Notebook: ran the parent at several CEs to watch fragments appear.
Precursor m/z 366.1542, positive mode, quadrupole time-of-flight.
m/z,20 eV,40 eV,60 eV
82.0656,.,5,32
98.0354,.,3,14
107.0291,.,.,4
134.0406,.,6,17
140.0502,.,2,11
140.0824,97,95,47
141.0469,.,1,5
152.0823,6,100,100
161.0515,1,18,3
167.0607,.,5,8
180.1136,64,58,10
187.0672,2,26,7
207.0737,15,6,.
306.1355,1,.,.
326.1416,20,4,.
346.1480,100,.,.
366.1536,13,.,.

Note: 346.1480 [C17H18F2N5O+] is the top peak at low CE, replaced by 152.0823 [C7H10N3O+] once the energy is high.
1. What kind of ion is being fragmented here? [M+H]+
2. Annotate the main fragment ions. 346.1480 C17H18F2N5O+; 326.1416 C17H17FN5O+; 180.1136 C9H14N3O+; 161.0515 C9H6FN2+; 152.0823 C7H10N3O+; 140.0824 C6H10N3O+; 98.0354 C3H4N3O+
3. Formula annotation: C17H18F3N5O
4. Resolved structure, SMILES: N#Cc1ccc(C(F)(F)F)c(NCCCn2nc3n(c2=O)CCCC3)c1
